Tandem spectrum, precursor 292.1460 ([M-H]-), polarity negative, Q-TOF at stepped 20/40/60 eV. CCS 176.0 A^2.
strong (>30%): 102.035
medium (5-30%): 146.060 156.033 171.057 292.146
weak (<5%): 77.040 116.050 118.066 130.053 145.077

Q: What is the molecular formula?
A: C18H19N3O
Q: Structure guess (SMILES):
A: CC(NC(=O)NC(C)c1ccc(C#N)cc1)c1ccccc1
